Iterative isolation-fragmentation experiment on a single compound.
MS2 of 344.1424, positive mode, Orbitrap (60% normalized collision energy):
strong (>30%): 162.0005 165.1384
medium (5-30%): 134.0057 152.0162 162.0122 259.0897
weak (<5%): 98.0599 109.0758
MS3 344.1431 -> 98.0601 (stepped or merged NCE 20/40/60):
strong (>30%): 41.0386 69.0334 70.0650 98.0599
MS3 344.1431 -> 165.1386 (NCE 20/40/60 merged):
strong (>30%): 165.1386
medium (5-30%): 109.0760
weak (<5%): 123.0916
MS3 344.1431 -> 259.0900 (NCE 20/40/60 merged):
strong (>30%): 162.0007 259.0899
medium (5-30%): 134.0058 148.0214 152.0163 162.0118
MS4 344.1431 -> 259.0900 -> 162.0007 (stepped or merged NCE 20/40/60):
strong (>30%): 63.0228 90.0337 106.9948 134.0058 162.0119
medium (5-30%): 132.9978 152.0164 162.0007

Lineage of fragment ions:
C18H22N3O2S+ -(C13H14N2OS)-> C5H8NO+
C18H22N3O2S+ -(C8H5NO2S)-> C10H17N2+
C18H22N3O2S+ -(C4H7NO)-> C14H15N2OS+ -(C6H11N)-> C8H4NOS+
{"adduct": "[M+H]+", "formula": "C18H21N3O2S", "smiles": "O=C1CCCN1CC1CCCCN1C(=O)c1ccc2scnc2c1"}
